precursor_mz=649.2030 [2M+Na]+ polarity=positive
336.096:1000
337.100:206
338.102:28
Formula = C16H15N3O4
Instrument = Bruker timsTOF Pro 2
Collision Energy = 20 eV
Ccs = 245.9
